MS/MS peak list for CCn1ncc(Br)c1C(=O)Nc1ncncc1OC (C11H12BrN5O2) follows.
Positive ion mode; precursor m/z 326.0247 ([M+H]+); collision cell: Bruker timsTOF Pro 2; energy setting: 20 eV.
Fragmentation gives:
strong (>30%): 127.051 200.967 326.026
medium (5-30%): 152.046
weak (<5%): 172.935
